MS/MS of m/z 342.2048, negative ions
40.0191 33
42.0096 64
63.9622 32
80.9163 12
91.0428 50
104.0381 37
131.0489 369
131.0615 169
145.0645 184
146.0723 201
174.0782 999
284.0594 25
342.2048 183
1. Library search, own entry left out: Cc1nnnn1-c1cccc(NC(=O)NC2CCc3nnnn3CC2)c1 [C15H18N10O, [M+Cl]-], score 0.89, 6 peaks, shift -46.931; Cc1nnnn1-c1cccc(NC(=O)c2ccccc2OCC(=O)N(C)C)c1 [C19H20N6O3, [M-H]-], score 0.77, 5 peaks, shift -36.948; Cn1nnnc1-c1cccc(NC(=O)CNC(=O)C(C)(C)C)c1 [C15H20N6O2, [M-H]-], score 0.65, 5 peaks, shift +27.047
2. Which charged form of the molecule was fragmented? [M-H]-
3. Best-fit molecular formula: C17H25N7O
4. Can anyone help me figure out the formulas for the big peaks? 174.0782 C8H8N5-, 146.0723 C8H8N3-, 145.0645 C8H7N3-, 131.0615 C8H7N2-, 104.0381 C6H4N2-, 91.0428 C6H5N-, 40.0191 C2H2N-
5. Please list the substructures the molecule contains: tertiary amine, urea, benzene ring, piperidine
6. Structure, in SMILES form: Cc1nnnn1-c1cccc(NC(=O)NCCN2CCC(C)CC2)c1
7. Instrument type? Orbitrap ID-X, MSn scans merged into one pseudo-MS2
8. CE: stepped or merged NCE 20/30/40/60
